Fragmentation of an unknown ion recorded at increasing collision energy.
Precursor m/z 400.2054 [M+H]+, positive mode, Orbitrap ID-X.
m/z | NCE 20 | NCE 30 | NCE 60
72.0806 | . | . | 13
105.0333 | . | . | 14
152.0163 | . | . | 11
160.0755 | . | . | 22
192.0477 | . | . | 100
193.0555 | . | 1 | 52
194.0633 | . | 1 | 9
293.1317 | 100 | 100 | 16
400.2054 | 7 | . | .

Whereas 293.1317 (C15H21N2O2S+) is the most intense fragment under gentle conditions, 192.0477 (C10H10NOS+) prevails under harsh ones.
FRAGMENTS	293.1317 C15H21N2O2S+; 193.0555 C10H11NOS+; 192.0477 C10H10NOS+; 160.0755 C10H10NO+; 105.0333 C7H5O+; 72.0806 C4H10N+
FORMULA	C22H29N3O2S
SMILES	c1cccc(N(C)CCN(C)C(=O)c2ccccc2SCC(=O)NC(C)C)c1
